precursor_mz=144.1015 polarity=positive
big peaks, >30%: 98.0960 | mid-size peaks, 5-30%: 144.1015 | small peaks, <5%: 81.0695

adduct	[M+H]+
candidate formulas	C7H13NO2 (-2.8 ppm)
formula	C7H13NO2
class	Organic acids and derivatives > Carboxylic acids and derivatives
smiles	NC(C(=O)O)C1CCCC1
name	Cyclopentylglycine
instrument	Orbitrap ID-X
collision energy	NCE 15%
